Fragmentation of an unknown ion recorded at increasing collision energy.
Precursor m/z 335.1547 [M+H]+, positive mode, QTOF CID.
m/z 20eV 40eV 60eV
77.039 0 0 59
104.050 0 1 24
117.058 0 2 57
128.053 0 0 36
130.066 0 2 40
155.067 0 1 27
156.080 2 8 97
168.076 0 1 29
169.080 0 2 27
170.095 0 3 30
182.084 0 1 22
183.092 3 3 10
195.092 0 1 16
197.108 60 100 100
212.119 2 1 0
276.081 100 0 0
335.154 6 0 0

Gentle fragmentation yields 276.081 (C13H14N3O2S+) as the main ion, while stronger fragmentation makes 197.108 (C13H13N2+) the main ion.
1. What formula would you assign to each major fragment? 276.081 C13H14N3O2S+; 197.108 C13H13N2+; 195.092 C13H11N2+; 182.084 C12H10N2+; 104.050 C7H6N+; 77.039 C6H5+
2. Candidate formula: C16H22N4O2S
3. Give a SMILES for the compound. CCN(C)S(=O)(=O)NCc1nn(-c2ccccc2)c2c1CCC2
